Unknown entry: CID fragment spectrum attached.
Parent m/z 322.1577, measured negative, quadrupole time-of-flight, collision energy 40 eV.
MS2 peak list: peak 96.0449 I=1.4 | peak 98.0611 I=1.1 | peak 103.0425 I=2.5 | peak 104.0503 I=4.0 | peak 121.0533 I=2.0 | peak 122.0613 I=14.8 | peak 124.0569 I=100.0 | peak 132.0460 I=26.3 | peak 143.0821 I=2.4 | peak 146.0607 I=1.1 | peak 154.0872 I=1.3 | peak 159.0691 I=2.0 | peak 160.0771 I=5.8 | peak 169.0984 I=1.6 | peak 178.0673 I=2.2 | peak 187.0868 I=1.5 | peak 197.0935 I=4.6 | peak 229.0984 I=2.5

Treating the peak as [M-H]- leaves a neutral of 322.1577 + 1.0073 = 323.1650 Da.
28 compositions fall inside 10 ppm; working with C16H22FN3O3 (+1.4 ppm; RDBE 7).
The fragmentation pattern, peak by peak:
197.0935 C9H13N2O3-, loss of C7H8FN
160.0771 C10H10NO-, loss of C6H11FN2O2
132.0460 C8H6NO-, loss of C8H15FN2O2
124.0569 C7H7FN-, loss of C9H14N2O3
122.0613 C7H8NO-, loss of C9H13FN2O2
104.0503 C7H6N-, loss of C9H15FN2O3
Bond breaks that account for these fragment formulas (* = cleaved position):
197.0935 *C(=O)C(C)N1CCCC(O)(C(N)=O)C1
160.0771 *c1cc(C)ccc1NC(=O)C(*)C
132.0460 *C(=O)Nc1ccc(C)cc1*
124.0569 *Nc1ccc(C)cc1F
The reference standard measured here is 1-{1-[(2-fluoro-4-methylphenyl)carbamoyl]ethyl}-3-hydroxypiperidine-3-carboxamide, C16H22FN3O3, c1cc(NC(=O)C(C)N2CCCC(O)(C(N)=O)C2)c(F)cc1C.
